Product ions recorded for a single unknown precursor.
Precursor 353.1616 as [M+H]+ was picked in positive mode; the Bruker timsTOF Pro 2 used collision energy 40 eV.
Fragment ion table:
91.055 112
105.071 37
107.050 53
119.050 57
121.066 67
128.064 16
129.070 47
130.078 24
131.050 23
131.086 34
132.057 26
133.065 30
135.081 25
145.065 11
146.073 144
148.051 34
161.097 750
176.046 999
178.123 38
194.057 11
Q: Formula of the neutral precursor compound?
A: C19H20N4O3
Q: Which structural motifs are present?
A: amide; phenol; methoxy; benzene ring; pyridine; pyrrolidine; pyrazole
Q: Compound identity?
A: 5-[2-(2-methoxyphenyl)pyrrolidine-1-carbonyl]-1-methyl-1H-pyrazolo[3,4-b]pyridin-4-ol
Q: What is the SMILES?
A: COc1ccccc1C1CCCN1C(=O)c1cnc2c(cnn2C)c1O
